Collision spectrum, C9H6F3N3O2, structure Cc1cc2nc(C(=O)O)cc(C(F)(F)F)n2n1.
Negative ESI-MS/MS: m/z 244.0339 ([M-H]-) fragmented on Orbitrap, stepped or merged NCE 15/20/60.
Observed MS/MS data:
# Abundant (>30%)
106.0408, 200.0433
# Less abundant (5-30%)
78.0347, 89.0143, 159.0170, 244.0331
# Low abundance (<5%)
112.0003, 132.0066
